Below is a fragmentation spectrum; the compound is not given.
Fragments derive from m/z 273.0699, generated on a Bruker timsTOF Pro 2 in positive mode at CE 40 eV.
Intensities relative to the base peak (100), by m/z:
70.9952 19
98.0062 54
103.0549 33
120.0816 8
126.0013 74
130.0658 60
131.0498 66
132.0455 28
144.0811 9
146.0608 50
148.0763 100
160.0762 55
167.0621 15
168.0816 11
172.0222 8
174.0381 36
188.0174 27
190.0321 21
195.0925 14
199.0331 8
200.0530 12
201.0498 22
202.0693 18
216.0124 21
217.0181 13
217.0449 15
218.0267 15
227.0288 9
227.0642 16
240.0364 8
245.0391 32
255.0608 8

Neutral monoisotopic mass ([M+H-CH3OH]+): 273.0699 + 31.0189 = 304.0888 Da
Taking C15H16N2O3S from the 58 candidates at 10 ppm (+2.2 ppm error, RDBE 9).
Proposed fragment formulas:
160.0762 C10H10NO+, loss of C4H3NOS
148.0763 C9H10NO+, loss of C5H3NOS
146.0608 C9H8NO+, loss of C5H5NOS
131.0498 C9H7O+, loss of C5H6N2OS
130.0658 C9H8N+, loss of C5H5NO2S
126.0013 C5H4NOS+, loss of C9H9NO
98.0062 C4H4NS+, loss of C10H9NO2
It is 1-[4-(methoxymethyl)-1,3-thiazole-5-carbonyl]-1,2,3,4-tetrahydroquinolin-8-ol, C15H16N2O3S; SMILES string COCc1ncsc1C(=O)N1CCCc2cccc(O)c21.
